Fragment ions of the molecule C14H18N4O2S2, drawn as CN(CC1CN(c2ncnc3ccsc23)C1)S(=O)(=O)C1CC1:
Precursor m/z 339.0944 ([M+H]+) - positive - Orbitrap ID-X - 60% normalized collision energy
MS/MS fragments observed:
164.028 <100> "C7H6N3S+", 190.043 <58> "C9H8N3S+", 176.028 <18> "C8H6N3S+", 175.033 <12> "C9H7N2S+", 191.051 <8> "C9H9N3S+", 158.071 <6>, 137.017 <6> "C6H5N2S+", 163.033 <5> "C8H7N2S+", 165.035 <4> "C7H7N3S+", 136.009 <4> "C6H4N2S+", 148.043 <4> "C5H10NO2S+", 41.038 <3> "C3H5+", 192.059 <3> "C9H10N3S+", 174.024 <3> "C9H6N2S+", 44.049 <2> "C2H6N+", 204.059 <2> "C10H10N3S+"
